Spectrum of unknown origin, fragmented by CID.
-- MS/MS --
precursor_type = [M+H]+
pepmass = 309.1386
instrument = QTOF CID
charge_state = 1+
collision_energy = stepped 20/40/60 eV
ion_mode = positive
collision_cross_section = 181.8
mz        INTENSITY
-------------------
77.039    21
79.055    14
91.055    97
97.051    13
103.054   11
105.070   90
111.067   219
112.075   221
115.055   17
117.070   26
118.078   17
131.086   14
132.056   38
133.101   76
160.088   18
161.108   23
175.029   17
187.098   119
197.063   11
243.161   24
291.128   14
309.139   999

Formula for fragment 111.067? C4H7N4+. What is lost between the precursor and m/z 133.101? C4H8N4O2S. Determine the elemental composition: C14H20N4O2S. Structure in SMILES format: N(c1nc(CC)n[nH]1)S(=O)(=O)c1ccc(C(C)(C)C)cc1. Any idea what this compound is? 4-tert-butyl-N-(3-ethyl-1H-1,2,4-triazol-5-yl)benzene-1-sulfonamide.
